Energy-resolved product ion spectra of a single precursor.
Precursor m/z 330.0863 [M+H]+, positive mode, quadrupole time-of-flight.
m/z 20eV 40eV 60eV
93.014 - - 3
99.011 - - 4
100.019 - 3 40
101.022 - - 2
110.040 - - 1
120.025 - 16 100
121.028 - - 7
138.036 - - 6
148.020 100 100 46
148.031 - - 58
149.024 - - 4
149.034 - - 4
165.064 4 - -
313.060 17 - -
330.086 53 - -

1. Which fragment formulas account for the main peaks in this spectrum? 313.060 C14H9F4N2O2+; 120.025 C4H4F2NO+; 100.019 C7H2N+
2. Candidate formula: C14H11F4N3O2
3. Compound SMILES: N#Cc1cc(C(=O)N2CC(C(N)=O)C(C(F)(F)F)C2)ccc1F
